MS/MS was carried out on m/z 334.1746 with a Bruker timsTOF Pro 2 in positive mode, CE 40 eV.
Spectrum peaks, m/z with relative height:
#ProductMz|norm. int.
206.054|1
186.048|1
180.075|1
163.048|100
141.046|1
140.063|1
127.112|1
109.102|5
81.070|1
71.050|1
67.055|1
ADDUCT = [M+H]+
FORMULA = C15H22F3N3O2
SMILES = CC(C)C1OCCCC1C(=O)NCc1cn(C)nc1C(F)(F)F
